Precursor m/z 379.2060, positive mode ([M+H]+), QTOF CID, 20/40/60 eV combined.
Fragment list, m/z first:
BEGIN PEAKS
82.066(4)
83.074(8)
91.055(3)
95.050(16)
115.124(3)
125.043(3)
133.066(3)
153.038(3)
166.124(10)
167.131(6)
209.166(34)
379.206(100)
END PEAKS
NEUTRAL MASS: 378.1977
FORMULA: C20H30N2O3S
FRAGMENTS: 209.166 C12H21N2O+, 166.124 C10H16NO+, 95.050 C6H7O+
RDBE: 7
SMILES: CNCC1CCN(C(=O)C2(S(=O)(=O)c3cc(C)ccc3C)CCCC2)C1
NAME: ({1-[1-(2,5-dimethylbenzenesulfonyl)cyclopentanecarbonyl]pyrrolidin-3-yl}methyl)(methyl)amine
